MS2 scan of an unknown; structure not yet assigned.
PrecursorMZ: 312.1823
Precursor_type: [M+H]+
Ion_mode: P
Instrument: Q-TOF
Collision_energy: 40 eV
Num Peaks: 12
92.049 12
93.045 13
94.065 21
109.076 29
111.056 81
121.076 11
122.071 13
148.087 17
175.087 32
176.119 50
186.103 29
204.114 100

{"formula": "C17H21N5O", "groups": "amide, aniline nitrogen, pyridine, piperidine, pyrimidine", "smiles": "Cc1ccc(NC(=O)C2CCCN(c3ccnc(C)n3)C2)nc1", "name": "N-(5-methylpyridin-2-yl)-1-(2-methylpyrimidin-4-yl)piperidine-3-carboxamide"}
